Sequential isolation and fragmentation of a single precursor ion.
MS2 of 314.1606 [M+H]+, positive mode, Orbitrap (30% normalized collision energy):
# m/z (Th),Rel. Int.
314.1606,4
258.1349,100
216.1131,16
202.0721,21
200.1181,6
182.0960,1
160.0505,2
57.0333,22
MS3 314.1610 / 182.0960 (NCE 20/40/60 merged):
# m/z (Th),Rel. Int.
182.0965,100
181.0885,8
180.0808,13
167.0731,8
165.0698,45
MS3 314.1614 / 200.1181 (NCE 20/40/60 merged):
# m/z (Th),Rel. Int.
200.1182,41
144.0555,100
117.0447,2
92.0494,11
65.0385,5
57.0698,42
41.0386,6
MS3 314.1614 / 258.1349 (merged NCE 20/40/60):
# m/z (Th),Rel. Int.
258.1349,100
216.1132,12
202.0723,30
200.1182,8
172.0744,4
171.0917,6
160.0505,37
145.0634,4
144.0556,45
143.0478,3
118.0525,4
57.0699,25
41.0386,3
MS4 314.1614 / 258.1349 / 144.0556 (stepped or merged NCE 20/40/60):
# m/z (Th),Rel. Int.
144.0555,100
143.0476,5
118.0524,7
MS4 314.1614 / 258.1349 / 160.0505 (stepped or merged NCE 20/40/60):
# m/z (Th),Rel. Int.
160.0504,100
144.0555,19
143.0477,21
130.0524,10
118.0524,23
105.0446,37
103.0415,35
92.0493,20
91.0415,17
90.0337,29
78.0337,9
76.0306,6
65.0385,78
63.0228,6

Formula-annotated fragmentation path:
C16H20N5O2+, minus C3H4O gives C13H16N5O+
Formula	C16H19N5O2
Smiles	CCC(=O)Nc1nonc1-c1nc2ccccc2n1CC(C)C
Name	N-[4-(1-isobutyl-1H-benzimidazol-2-yl)-1,2,5-oxadiazol-3-yl]propanamide
